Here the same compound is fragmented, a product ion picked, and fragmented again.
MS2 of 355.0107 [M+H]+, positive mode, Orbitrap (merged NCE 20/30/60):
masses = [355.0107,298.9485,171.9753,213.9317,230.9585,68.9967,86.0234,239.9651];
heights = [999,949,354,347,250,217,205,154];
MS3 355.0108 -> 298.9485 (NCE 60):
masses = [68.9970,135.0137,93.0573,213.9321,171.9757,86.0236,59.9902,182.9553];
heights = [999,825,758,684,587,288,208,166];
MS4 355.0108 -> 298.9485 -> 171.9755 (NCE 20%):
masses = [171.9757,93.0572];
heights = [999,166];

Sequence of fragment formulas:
C14H16BrN2O2S+ -(C4H8)-> C10H8BrN2O2S+
Formula: C14H15BrN2O2S
Smiles: C(C)(C)CSc1nc(O)cc(=O)n1-c1ccc(Br)cc1
